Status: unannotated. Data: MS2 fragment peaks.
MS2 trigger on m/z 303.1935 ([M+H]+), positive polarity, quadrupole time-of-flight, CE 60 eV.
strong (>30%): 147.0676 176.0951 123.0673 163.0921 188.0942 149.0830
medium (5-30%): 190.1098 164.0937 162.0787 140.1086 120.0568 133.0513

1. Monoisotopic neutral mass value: 302.1855
2. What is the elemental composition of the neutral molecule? C15H22N6O
3. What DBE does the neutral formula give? 8
4. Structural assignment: c1nn(C)c2nc(C)nc(N3CCN(CC)C(=O)C3CC)c12
